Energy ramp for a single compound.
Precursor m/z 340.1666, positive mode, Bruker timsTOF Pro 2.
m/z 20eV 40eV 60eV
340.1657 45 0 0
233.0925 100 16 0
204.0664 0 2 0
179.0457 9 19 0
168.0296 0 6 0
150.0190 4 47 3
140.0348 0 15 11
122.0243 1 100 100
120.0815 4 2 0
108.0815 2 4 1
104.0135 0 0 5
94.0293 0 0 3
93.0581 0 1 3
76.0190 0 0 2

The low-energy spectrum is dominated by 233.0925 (C12H13N2O3+), the high-energy spectrum by 122.0243 (C6H4NO2+).
adduct: [M+H]+
fragments: 233.0925 C12H13N2O3+, 179.0457 C8H7N2O3+, 150.0190 C7H4NO3+, 122.0243 C6H4NO2+
formula: C19H21N3O3
smiles: CN(c1ccccc1)C1CCN(C(=O)c2ccnc(C(=O)O)c2)CC1
